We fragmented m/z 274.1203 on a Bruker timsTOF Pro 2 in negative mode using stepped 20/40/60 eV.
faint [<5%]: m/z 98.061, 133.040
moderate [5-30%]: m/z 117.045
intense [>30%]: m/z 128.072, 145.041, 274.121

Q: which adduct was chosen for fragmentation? [M-H]-
What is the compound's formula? C14H17N3O3
Output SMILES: O=C(NCc1ccc2[nH]c(=O)[nH]c2c1)C1CCCOC1
